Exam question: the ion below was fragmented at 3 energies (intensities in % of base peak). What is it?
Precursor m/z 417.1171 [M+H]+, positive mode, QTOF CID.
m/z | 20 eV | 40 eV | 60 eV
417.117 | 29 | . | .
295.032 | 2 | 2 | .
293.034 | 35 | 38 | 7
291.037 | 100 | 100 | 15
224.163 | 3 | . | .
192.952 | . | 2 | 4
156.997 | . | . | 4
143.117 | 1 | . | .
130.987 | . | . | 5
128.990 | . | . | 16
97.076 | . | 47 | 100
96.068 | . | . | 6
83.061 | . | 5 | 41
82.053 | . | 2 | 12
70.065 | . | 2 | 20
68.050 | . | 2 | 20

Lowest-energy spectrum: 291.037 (C11H13ClFN2O2S+) on top. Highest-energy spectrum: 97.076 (C5H9N2+) on top.
{"fragments": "291.037 C11H13ClFN2O2S+, 128.990 C6H3ClF+, 97.076 C5H9N2+, 83.061 C4H7N2+, 82.053 C4H6N2+, 70.065 C4H8N+, 68.050 C4H6N+", "formula": "C17H22ClFN4O3S", "smiles": "CC(C)(C)c1nc(CN2CCN(S(=O)(=O)c3ccc(F)c(Cl)c3)CC2)no1"}
